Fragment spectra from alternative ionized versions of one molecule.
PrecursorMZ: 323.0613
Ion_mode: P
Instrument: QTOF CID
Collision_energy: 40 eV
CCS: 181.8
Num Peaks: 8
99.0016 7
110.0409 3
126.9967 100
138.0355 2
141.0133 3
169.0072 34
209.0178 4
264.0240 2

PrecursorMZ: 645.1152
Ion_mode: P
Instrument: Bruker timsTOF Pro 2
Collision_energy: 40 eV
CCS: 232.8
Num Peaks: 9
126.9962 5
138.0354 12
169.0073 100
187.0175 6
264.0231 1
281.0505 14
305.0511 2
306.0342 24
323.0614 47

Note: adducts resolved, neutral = 322.0540 from 323.0613 as [M+H]+; 322.0540 from 645.1152 as [2M+H]+.
{"formula": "C13H11FN4O3S", "fragments": "from the [2M+H]+ precursor, 306.0342 C13H9FN3O3S+, 281.0505 C11H10FN4O2S+, 138.0354 C7H5FNO+, 126.9962 C4H3N2OS+", "smiles": "CC(=O)Nc1nc(C(=O)Nc2ccc(F)c(C(N)=O)c2)cs1", "name": "N-(3-carbamoyl-4-fluorophenyl)-2-acetamido-1,3-thiazole-4-carboxamide"}
